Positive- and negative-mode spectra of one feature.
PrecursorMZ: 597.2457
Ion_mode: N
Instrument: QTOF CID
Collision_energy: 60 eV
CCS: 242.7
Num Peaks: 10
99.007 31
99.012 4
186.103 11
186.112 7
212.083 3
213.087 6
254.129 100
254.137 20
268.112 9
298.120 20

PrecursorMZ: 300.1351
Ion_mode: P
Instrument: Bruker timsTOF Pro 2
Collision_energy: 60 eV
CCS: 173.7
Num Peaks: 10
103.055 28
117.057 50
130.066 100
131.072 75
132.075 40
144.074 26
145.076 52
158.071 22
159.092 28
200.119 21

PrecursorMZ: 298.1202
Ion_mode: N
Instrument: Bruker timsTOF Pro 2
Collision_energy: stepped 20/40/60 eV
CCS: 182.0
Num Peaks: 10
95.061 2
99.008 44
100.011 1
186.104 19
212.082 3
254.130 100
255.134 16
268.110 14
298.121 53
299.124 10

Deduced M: 299.1265 from 597.2457 as [2M-H]-; 299.1278 from 300.1351 as [M+H]+; 299.1275 from 298.1202 as [M-H]-.
Formula: C16H17N3O3
Fragments: from the [2M-H]- precursor, 298.120 C16H16N3O3-; 254.129 C15H16N3O-; 186.103 C11H12N3-; 99.012 C7HN-; 99.007 C4H3O3-
Smiles: Cc1cc(C)n(-c2cccc(N3CC(C(=O)O)CC3=O)c2)n1
